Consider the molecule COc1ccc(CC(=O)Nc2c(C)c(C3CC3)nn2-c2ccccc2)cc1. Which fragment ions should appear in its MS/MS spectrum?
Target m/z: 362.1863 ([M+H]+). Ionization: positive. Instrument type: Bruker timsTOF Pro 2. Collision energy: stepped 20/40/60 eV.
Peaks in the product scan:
# intense (> 30 %)
362.1877 [C22H24N3O2+],214.1347 [C13H16N3+],121.0653 [C8H9O+]
# moderate (5–30 %)
173.0956,172.0902,132.0693,130.0656,118.0657 [C8H8N+],77.0389 [C6H5+]
# faint (≤ 5 %)
159.0926 [C10H11N2+],147.0919,122.0743,120.0809 [C8H10N+],94.0654,93.0575,91.0546 [C7H7+]
